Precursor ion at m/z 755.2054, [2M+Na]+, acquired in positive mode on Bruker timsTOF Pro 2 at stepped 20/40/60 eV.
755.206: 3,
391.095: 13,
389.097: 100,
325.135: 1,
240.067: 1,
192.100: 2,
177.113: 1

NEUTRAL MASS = 366.1072
FORMULA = C17H22N2O3S2
RDBE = 8
SMILES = O=C(CS(=O)(=O)Cc1nc2ccccc2s1)N1CCCCCCC1
